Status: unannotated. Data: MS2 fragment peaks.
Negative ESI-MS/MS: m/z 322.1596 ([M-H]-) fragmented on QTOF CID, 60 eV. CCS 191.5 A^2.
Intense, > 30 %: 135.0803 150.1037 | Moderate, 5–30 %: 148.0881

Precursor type [M-H]-; M(neutral) = 322.1596 + 1.0073 = 323.1669 Da.
Taking C16H25N3O2S from the 27 candidates at 10 ppm (+0.4 ppm error, RDBE 6).
Key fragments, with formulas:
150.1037 C8H12N3-, loss of C8H12O2S
148.0881 C8H10N3-, loss of C8H14O2S
Observed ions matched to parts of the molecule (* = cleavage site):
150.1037 *Nc1c2c(nn1C)CCCC2
148.0881 *Nc1c2c(nn1C)CCCC2
We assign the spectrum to N-(2-methyl-4,5,6,7-tetrahydro-2H-indazol-3-yl)-2-{[(oxan-2-yl)methyl]sulfanyl}acetamide, formula C16H25N3O2S, SMILES Cn1nc2c(c1NC(=O)CSCC1CCCCO1)CCCC2.
